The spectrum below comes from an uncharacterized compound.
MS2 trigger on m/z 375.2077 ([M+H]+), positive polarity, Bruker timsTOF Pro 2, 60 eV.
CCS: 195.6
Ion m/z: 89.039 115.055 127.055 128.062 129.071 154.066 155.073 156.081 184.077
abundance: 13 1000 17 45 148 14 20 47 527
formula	C24H26N2O2
smiles	C1CC(CNC(=O)c2ccc(-c3ccccc3)n2C)(c2ccccc2)CCO1
name	1-methyl-5-phenyl-N-[(4-phenyloxan-4-yl)methyl]-1H-pyrrole-2-carboxamide
